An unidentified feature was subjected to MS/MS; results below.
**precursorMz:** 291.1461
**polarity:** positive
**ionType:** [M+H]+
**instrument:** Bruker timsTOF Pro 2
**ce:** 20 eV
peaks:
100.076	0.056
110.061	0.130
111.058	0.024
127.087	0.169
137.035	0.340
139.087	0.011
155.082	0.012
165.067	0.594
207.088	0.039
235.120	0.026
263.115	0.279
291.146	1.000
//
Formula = C14H18N4O3
Smiles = CCOc1ccc(NC(=O)Nc2c(C)noc2CC)cn1
